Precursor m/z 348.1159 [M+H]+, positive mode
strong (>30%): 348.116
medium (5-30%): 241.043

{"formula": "C20H17N3OS", "fragments": "241.043 C13H9N2OS+", "rdbe": "14", "smiles": "Cc1cccc2cc3c(N)c(C(=O)NCc4ccccc4)sc3nc12", "instrument": "Orbitrap ID-X", "collision_energy": "NCE 20"}
